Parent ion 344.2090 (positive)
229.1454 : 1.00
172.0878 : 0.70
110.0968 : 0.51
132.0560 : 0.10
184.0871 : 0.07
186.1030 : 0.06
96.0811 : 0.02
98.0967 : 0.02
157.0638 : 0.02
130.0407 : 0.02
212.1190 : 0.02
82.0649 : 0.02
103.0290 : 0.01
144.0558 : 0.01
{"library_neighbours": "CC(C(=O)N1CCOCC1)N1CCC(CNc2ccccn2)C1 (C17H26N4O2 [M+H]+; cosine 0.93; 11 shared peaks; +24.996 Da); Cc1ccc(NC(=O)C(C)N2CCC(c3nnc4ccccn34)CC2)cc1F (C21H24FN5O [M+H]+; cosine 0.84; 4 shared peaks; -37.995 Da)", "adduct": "[M+H]+", "formula": "C18H25N5O2", "fragments": "229.1454 C13H17N4+; 172.0878 C10H10N3+; 110.0968 C7H12N+", "smiles": "CC(C(=O)N1CCOCC1)N1CCC(CNc2ccc(C#N)cn2)C1", "name": "6-[({1-[1-(morpholin-4-yl)-1-oxopropan-2-yl]pyrrolidin-3-yl}methyl)amino]pyridine-3-carbonitrile", "instrument": "Bruker timsTOF Pro 2", "collision_energy": "40 eV", "ccs": "183.5"}
